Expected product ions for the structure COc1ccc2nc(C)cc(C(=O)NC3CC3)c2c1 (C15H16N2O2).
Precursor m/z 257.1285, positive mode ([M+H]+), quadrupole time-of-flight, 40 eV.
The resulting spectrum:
229.1336	55	C14H17N2O+
213.1025	48	C13H13N2O+
202.1230	107
187.0987	90
186.0919	56
173.0842	999	C11H11NO+
158.0607	512	C10H8NO+
131.0730	49	C9H9N+
Collision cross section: 160.0
